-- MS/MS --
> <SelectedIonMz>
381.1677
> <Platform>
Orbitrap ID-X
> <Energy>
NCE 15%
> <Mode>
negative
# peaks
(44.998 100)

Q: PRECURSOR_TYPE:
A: [M+HCOO]-
Q: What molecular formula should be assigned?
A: C18H20N6O
Q: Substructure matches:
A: amide; benzene ring; piperidine; pyrazole; pyrimidine
Q: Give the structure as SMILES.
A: c1nn(-c2ccccc2C)c2ncnc(N3CCC(C(N)=O)CC3)c12
Q: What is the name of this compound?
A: 1-[1-(2-methylphenyl)-1H-pyrazolo[3,4-d]pyrimidin-4-yl]piperidine-4-carboxamide
